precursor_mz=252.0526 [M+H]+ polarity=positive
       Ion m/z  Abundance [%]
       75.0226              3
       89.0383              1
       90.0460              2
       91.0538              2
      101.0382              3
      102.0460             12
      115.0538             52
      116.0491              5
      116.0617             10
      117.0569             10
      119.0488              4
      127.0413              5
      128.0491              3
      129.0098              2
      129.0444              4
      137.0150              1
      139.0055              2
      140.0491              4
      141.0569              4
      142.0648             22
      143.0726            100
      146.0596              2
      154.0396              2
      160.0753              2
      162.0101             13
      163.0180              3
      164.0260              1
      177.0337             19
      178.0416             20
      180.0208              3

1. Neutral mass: 251.0462
2. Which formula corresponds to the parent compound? C11H10ClN3O2
3. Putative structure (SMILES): Cc1c(CC(=O)O)nnn1-c1cccc(Cl)c1
4. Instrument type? Orbitrap ID-X
5. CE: NCE 60
